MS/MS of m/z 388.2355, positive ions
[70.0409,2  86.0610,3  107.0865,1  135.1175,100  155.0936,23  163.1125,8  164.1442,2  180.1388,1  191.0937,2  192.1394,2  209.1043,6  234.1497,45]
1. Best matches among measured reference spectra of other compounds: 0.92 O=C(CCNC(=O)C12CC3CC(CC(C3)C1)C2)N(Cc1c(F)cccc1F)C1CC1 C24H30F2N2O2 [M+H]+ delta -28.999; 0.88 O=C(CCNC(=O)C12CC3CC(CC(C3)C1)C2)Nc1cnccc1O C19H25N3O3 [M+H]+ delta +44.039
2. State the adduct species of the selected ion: [M+H]+
3. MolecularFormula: C20H29N5O3
4. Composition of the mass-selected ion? C20H30N5O3+
5. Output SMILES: O=C(CCNC(=O)C12CC3CC(CC(C3)C1)C2)N1CCOCC1c1nc[nH]n1
6. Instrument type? Bruker timsTOF Pro 2
7. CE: 40 eV
8. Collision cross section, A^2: 193.3
